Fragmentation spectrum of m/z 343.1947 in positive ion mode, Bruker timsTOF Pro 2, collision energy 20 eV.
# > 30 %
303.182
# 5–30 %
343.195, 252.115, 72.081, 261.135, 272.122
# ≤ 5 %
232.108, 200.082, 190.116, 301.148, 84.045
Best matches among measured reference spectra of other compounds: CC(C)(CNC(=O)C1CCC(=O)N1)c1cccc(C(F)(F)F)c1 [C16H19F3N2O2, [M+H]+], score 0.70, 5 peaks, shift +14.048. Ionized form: [M+H]+. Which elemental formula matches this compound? C16H24F2N4O2. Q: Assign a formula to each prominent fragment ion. 303.182 C16H23N4O2+; 272.122 C12H16F2N3O2+; 261.135 C13H17N4O2+; 252.115 C12H15FN3O2+; 232.108 C12H14N3O2+; 72.081 C4H10N+. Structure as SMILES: CC(C)Cn1cc(NC(=O)C2CC(=O)N(C(C)C)C2)c(C(F)F)n1.
